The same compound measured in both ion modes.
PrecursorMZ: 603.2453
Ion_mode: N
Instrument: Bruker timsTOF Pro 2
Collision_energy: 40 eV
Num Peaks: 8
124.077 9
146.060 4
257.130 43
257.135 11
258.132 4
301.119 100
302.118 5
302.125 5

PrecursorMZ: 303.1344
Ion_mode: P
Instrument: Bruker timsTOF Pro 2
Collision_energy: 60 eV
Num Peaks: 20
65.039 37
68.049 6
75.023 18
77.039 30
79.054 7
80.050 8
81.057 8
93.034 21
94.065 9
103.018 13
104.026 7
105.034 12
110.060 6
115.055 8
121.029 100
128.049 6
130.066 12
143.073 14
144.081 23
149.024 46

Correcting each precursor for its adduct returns 302.1263 from 603.2453 as [2M-H]-, 302.1271 from 303.1344 as [M+H]+.
- Give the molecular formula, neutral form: C16H18N2O4
- Product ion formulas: from the [M+H]+ precursor, 149.024 C8H5O3+, 144.081 C10H10N+, 121.029 C7H5O2+, 93.034 C6H5O+, 77.039 C6H5+
- Inferred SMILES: Cc1noc(C)c1CCCNC(=O)c1cccc(C(=O)O)c1
